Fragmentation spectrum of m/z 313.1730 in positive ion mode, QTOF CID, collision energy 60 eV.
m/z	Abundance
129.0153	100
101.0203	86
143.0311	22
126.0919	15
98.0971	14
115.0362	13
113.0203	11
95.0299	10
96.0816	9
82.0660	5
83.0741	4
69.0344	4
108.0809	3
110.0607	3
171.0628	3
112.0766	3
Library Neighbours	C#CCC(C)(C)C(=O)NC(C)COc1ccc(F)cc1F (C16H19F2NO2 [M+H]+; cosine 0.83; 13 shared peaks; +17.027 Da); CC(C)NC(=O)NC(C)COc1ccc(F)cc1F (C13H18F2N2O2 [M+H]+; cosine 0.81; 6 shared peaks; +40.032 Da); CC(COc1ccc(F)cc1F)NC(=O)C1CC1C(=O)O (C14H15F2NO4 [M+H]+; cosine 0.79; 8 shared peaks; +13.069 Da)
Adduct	[M+H]+
Formula	C16H22F2N2O2
Smiles	CC(COc1ccc(F)cc1F)NC(=O)C1CCN(C)C1C
Name	N-[1-(2,4-difluorophenoxy)propan-2-yl]-1,2-dimethylpyrrolidine-3-carboxamide
